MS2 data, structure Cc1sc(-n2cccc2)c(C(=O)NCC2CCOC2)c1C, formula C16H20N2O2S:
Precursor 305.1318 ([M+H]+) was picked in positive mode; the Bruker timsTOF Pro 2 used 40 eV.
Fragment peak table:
strong (>30%): 176.0536 [C10H10NS+] 204.0484 [C11H10NOS+]
medium (5-30%): 132.0813 143.0736 149.0425 178.0494 206.0477
weak (<5%): 115.0545 116.0613 117.0578 131.0729 134.0191 142.0660 161.0295 [C9H7NS+]
Ion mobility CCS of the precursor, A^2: 168.6
